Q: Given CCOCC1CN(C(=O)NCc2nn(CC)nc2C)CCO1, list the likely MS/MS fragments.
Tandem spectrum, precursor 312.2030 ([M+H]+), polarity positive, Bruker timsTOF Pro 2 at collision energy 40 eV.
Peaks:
- high [above 30% of base peak]: 124.0877 [C6H10N3+]
- mid [5-30%]: 96.0563 [C4H6N3+] 146.1187 [C7H16NO2+] 100.0765 [C5H10NO+] 88.0400 [C3H6NO2+]
- low [below 5%]: 74.0607 [C3H8NO+] 98.0607 [C5H8NO+]
